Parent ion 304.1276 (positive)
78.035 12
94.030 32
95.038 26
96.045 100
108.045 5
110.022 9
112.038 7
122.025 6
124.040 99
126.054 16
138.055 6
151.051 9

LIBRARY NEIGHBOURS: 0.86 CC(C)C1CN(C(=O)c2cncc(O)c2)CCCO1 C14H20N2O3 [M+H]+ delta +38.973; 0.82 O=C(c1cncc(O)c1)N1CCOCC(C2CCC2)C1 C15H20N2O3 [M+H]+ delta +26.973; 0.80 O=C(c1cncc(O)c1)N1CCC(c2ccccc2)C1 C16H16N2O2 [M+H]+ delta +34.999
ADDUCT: [M+H]+
CANDIDATE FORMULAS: C13H16F3N3O2 (+2.8 ppm), C18H19ClFN (+4.3 ppm), C11H24F2NO2PS (-10.0 ppm); 32 CHNOPSFCl formulas within 10 ppm
FORMULA: C13H16F3N3O2
SMILES: c1ncc(O)cc1C(=O)N1CCCN(CC(F)(F)F)CC1
INSTRUMENT: Bruker timsTOF Pro 2
COLLISION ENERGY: 60 eV
CCS: 164.1
